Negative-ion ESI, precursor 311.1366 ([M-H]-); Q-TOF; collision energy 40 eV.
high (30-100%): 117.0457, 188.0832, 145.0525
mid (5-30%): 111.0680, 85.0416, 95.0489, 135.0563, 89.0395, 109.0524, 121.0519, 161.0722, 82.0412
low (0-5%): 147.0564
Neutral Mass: 312.1447
Precursor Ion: C14H15N8O-
Fragments: 145.0525 C7H5N4-, 111.0680 C4H7N4-, 109.0524 C4H5N4-
Formula: C14H16N8O
Rdbe: 11
Groups: amide, benzene ring
Smiles: Cc1nc(CNC(=O)C(C)n2nnc(-c3ccccc3)n2)n[nH]1
